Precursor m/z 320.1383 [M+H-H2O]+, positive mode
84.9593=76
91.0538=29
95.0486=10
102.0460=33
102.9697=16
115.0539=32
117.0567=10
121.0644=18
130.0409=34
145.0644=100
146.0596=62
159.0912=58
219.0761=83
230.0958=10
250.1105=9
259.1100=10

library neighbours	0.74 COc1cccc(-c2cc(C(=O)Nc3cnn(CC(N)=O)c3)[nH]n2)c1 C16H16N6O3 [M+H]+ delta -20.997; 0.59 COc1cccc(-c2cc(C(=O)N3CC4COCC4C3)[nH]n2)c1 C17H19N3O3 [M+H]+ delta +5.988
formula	C19H19N3O3
fragments	159.0912 C10H11N2+; 146.0596 C9H8NO+; 121.0644 C8H9O+; 102.0460 C8H6+; 91.0538 C7H7+
diagnostic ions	91.0538 = benzyl/tropylium
smiles	COc1cccc(-c2cc(C(=O)Nc3cc(CO)ccc3C)[nH]n2)c1
instrument	Orbitrap ID-X
collision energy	NCE 60%
